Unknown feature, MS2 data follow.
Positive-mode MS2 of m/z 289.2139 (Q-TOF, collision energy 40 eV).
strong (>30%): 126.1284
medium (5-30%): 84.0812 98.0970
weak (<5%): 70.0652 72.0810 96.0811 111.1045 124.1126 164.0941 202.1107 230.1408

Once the [M+H]+ adduct is accounted for, M = 289.2139 - 1.0073 = 288.2066 Da.
We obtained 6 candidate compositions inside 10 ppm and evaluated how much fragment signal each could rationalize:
C15H24N6 +1.3 ppm, 100%
C12H25FN6O -2.7 ppm, 100%
C14H29ClN4 -5.0 ppm, 100%
C14H28N2O4 +6.0 ppm, 98%
Tie-break: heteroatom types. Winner C15H24N6 (+1.3 ppm, RDBE 7); runner-up C14H29ClN4 needs more element kinds.
Breaking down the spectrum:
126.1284 C8H16N+, loss of C7H9N5
124.1126 C8H14N+, loss of C7H11N5
98.0970 C6H12N+, loss of C9H13N5
84.0812 C5H10N+, loss of C10H15N5; tetrahydropyridinium (piperidine type)
Product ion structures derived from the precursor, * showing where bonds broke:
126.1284 *C1CCN(CCC)CC1
124.1126 *C1CCN(CCC)CC1
All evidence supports C15H24N6 with the connectivity CCCN1CCC(Nc2cc(CC)nc3ncnn23)CC1.
